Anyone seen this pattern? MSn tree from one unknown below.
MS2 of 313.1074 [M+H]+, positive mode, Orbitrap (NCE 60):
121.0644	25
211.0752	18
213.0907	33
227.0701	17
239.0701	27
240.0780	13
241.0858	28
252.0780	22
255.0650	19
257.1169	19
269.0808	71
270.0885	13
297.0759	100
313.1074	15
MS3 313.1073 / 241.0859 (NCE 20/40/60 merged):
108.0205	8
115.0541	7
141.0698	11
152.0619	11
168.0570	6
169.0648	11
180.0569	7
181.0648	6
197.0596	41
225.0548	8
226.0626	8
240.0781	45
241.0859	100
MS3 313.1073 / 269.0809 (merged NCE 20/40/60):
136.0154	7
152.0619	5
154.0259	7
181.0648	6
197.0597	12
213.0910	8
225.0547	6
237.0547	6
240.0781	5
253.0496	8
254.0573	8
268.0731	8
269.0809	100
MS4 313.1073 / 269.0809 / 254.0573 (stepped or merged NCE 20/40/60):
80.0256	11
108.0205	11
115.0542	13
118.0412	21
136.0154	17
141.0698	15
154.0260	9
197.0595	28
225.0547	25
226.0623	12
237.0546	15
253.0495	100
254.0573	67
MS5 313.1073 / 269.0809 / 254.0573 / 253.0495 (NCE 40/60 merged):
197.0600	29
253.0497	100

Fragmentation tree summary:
C18H17O5+, minus C3H4O2 gives C15H13O3+
C18H17O5+, minus C2H4O gives C16H13O4+, minus CH3 gives C15H10O4+, minus H gives C15H9O4+
{"formula": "C18H16O5", "class": "Phenylpropanoids and polyketides / Isoflavonoids", "np_class": "Shikimates and Phenylpropanoids > Isoflavonoids > Isoflavones", "smiles": "c1c(OC)c(OC)cc2occ(-c3ccc(OC)cc3)c(=O)c12", "name": "4',6,7-Trimethoxyisoflavone"}
